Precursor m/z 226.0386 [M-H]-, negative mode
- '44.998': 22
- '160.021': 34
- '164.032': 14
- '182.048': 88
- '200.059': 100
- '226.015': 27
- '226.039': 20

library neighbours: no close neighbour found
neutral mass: 227.0462
candidate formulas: C9H10ClN3O2 (-1.2 ppm), C5H8F3N5S (+2.8 ppm), C7H14FNO2S2 (+3.9 ppm); 6 CHNOPSFCl formulas within 5 ppm
formula: C9H10ClN3O2
fragments: 182.048 C8H9ClN3-, 44.998 CHO2-
groups: carboxylic acid; pyrrolidine; pyrimidine; aryl chloride
smiles: O=C(O)c1nc(N2CCCC2)ncc1Cl
name: 5-chloro-2-(pyrrolidin-1-yl)pyrimidine-4-carboxylic acid
instrument: Orbitrap ID-X
collision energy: 20% (normalized)
